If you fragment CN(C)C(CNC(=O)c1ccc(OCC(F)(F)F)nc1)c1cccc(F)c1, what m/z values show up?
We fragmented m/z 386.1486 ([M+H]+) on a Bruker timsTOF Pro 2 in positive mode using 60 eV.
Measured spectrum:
204.028 → 100
176.033 → 44
149.021 → 6
148.038 → 4
136.038 → 20
128.031 → 4
121.026 → 3
110.022 → 2
107.037 → 5
101.020 → 7
95.013 → 6
93.021 → 39
